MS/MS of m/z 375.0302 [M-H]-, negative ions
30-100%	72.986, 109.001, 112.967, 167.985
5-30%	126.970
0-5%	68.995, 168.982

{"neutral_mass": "376.0372", "formula": "C14H12ClF3N4OS", "fragments": "167.985 C3HF3N3S-; 68.995 CF3-", "rdbe": "9", "smiles": "O=C(Nc1nnc(C(F)(F)F)s1)NC(c1ccc(Cl)cc1)C1CC1", "instrument": "Bruker timsTOF Pro 2", "collision_energy": "60 eV", "ccs": "185.4"}
